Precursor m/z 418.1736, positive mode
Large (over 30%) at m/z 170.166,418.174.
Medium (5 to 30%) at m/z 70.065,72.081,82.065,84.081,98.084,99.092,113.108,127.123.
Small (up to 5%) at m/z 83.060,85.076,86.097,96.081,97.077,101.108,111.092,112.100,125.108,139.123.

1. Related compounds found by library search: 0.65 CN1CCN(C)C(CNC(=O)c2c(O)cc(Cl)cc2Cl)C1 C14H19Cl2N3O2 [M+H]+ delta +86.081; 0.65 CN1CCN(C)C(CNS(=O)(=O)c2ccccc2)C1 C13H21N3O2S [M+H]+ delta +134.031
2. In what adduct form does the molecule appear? [M+H]+
3. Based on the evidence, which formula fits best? C17H23ClF3N7
4. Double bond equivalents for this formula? 8
5. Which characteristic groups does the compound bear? tertiary amine, benzene ring, trifluoromethyl, aryl chloride
6. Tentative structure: CN1CCN(C)CCN(Cc2nnnn2-c2ccc(Cl)cc2C(F)(F)F)CC1
7. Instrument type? Bruker timsTOF Pro 2
8. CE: 20/40/60 eV combined
9. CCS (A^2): 189.7
